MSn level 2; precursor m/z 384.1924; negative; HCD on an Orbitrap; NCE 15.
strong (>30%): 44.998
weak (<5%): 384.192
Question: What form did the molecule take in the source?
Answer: [M+HCOO]-
Question: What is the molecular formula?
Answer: C20H25N3O2
Question: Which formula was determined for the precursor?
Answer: C21H26N3O4-
Question: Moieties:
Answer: methoxy, urea, benzene ring, pyridine
Question: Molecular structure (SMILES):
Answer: COc1ccc(CNC(=O)NC2CCC(c3ccccc3)CC2)cn1
